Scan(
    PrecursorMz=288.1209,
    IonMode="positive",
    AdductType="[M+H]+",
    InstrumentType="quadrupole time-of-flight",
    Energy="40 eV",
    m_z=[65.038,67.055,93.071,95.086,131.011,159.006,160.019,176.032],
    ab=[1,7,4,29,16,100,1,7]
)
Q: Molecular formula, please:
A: C14H16F3NO2
Q: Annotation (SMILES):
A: O=C(NCC(O)C1CCCC1)c1cc(F)c(F)c(F)c1
